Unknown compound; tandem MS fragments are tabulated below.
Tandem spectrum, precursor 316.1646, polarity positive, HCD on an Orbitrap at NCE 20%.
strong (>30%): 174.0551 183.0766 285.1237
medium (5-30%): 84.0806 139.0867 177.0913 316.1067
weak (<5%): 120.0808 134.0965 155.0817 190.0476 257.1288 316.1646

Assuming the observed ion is [M+H]+, M is 316.1646 - 1.0073 = 315.1573 Da.
Got 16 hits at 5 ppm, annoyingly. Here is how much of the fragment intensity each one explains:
C11H22N7O2P +0.2 ppm, 19%
C15H23F2N3S -2.4 ppm, 43%
C17H21N3O3 -3.1 ppm, 99%
C8H23FN7O3P -3.4 ppm, 78%
C9H23ClFN7O2 -4.0 ppm, 90%
Highest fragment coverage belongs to C17H21N3O3, which deviates by -3.1 ppm and has RDBE 9.
Fragment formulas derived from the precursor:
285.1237 C16H17N2O3+, loss of methylamine (CH5N)
174.0551 C10H8NO2+, loss of C7H14N2O
155.0817 C7H11N2O2+, loss of C10H11NO
139.0867 C7H11N2O+, loss of C10H11NO2
84.0806 C5H10N+, loss of C12H12N2O3; tetrahydropyridinium (piperidine type)
So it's CNC(=O)C1CCCCN1C(=O)CCc1nc2ccccc2o1, which fits C17H21N3O3.
Remember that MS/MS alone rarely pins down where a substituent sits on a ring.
